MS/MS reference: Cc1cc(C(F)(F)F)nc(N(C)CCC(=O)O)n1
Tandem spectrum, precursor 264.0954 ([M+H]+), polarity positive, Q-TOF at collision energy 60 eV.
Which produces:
[204.075,38%], [183.061,75%], [163.049,43%], [161.033,54%], [148.037,35%], [143.042,67%], [141.026,75%], [136.038,34%], [133.064,50%], [128.031,97%], [116.031,100%], [114.015,39%], [113.052,41%], [101.020,59%], [96.025,44%], [89.020,43%]
